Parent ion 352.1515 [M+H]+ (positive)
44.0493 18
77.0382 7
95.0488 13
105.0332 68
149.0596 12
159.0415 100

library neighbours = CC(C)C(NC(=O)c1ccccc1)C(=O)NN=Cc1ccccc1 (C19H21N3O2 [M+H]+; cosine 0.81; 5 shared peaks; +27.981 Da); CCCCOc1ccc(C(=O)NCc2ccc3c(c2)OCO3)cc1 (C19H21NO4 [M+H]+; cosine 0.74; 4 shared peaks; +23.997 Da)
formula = C19H20F3NO2
smiles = CC(Cc1cccc(C(F)(F)F)c1)NCCOC(=O)c1ccccc1
name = benfluorex
instrument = Orbitrap ID-X
collision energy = NCE 60
